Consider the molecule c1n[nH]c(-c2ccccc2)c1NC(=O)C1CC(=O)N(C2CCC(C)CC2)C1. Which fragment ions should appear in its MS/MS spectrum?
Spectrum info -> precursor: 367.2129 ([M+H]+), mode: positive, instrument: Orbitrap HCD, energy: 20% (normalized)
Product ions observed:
m/z | RelativeIntensity
:--- | :---
126.128 | 100
160.087 | 14
242.093 | 28
271.119 | 85
367.213 | 21
